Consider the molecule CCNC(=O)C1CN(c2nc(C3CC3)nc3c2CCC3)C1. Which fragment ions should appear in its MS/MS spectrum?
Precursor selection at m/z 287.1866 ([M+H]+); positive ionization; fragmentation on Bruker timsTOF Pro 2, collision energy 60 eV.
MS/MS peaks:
121.077   100 C7H9N2+, 94.066   76 C6H8N+, 159.092   57 C10H11N2+, 188.119   31 C11H14N3+, 80.050   30 C5H6N+, 67.055   23, 176.119   21 C10H14N3+, 107.061   17 C6H7N2+, 92.050   16 C6H6N+, 119.062   16 C7H7N2+, 77.039   14, 109.076   13 C6H9N2+, 93.058   11 C6H7N+, 174.103   11 C10H12N3+, 172.088   10 C10H10N3+, 104.050   10 C7H6N+
